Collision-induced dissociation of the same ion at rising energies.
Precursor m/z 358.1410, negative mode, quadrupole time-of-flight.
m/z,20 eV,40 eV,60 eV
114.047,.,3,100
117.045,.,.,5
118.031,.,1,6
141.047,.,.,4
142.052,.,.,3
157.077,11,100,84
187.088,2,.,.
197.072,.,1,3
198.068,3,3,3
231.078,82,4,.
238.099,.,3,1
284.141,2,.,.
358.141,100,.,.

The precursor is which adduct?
[M-H]-
Label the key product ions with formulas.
157.077 C10H9N2-
Elemental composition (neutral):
C18H21N3O5
Predicted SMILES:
COc1ccccc1-c1nn(C)cc1C(=O)N1CCOC(CC(=O)O)C1
